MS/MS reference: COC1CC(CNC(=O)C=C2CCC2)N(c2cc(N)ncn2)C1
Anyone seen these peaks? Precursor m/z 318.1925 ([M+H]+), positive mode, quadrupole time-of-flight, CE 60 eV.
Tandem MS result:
82.0654,"17";95.0491,"34";108.0561,"15";121.0760,"12";123.0668,"19";131.0608,"14";135.0670,"100";148.0871,"31";151.0612,"27";175.0984,"36";180.1135,"58";207.1244,"41"
CCS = 179.8
